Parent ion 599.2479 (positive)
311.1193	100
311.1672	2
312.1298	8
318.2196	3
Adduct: [2M+Na]+. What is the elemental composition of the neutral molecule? C16H20N2OS. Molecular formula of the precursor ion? C32H40N4NaO2S2+. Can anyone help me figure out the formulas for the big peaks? 311.1193 C16H20N2NaOS+. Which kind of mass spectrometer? Bruker timsTOF Pro 2. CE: 40 eV. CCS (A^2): 245.7.
